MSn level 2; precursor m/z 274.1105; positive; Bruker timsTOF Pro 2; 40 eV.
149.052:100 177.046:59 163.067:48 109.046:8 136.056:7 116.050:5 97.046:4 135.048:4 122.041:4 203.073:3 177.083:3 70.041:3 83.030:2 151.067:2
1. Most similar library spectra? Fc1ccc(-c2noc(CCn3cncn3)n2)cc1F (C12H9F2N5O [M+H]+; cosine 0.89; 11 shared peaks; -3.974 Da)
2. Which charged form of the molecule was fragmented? [M+H]+
3. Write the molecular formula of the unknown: C13H12FN5O
4. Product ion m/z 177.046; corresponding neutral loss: C4H7N3
5. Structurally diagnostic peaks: 109.046 = fluorobenzyl
6. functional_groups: benzene ring, aryl fluoride
7. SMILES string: Cc1ccc(-c2noc(CCn3cncn3)n2)c(F)c1
8. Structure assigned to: 3-(2-fluoro-4-methylphenyl)-5-[2-(1H-1,2,4-triazol-1-yl)ethyl]-1,2,4-oxadiazole
